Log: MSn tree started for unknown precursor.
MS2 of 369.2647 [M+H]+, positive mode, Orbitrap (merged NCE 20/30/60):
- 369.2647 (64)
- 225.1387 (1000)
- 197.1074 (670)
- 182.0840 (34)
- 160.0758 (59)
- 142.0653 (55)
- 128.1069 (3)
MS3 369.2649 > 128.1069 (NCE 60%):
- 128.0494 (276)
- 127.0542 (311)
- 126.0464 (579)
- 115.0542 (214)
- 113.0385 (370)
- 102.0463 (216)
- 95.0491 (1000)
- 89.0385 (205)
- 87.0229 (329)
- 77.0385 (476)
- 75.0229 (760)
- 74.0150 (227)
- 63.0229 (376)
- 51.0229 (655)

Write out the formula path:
C22H33N4O+ -(C15H19N3)-> C7H14NO+
1. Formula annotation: C22H32N4O
2. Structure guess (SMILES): OC(CNCc1cc2ccccc2nc1N1CCCCC1)CN1CCCC1
